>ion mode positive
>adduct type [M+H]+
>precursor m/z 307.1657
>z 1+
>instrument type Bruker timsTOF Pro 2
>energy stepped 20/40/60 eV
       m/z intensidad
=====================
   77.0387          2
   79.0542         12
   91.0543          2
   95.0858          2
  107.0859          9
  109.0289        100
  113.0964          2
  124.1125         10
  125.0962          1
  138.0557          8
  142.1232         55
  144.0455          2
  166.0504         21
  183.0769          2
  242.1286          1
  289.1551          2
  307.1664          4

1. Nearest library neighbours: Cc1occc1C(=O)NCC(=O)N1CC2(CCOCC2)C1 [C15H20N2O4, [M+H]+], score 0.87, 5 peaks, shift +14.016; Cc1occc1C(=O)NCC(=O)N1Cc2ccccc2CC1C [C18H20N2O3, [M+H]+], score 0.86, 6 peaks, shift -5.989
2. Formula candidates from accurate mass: C16H22N2O4 (+1.5 ppm), C13H23FN2O5 (-2.2 ppm), C14H24F2N2OS (+2.2 ppm), C19H21F3 (-3.6 ppm), C14H19FN6O (-6.6 ppm); 24 CHNOPSFCl formulas within 10 ppm
3. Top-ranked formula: C16H22N2O4
4. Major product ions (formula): 166.0504 C8H8NO3+; 142.1232 C8H16NO+; 138.0557 C7H8NO2+; 124.1125 C8H14N+; 109.0289 C6H5O2+; 107.0859 C8H11+; 79.0542 C6H7+
5. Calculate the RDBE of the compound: 7
6. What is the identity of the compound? N-(2-{4-hydroxy-1-azaspiro[4.4]nonan-1-yl}-2-oxoethyl)-2-methylfuran-3-carboxamide
7. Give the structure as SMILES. OC1CCN(C(=O)CNC(=O)c2ccoc2C)C12CCCC2
